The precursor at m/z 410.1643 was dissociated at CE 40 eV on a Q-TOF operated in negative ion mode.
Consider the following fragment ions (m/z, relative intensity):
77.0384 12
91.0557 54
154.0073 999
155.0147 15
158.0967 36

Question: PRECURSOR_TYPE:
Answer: [M-H]-
Question: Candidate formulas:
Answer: C23H26ClN3O2 (+0.5 ppm), C21H22FN5O3 (+2.2 ppm), C18H24ClF2N7 (-8.3 ppm); 113 CHNOPSFCl formulas within 10 ppm
Question: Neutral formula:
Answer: C23H26ClN3O2
Question: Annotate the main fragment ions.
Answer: 158.0967 C11H12N-; 154.0073 C7H5ClNO-; 91.0557 C7H7-
Question: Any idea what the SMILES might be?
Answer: O=C(NCCC(=O)N1CCN(CC=Cc2ccccc2)CC1)c1ccc(Cl)cc1
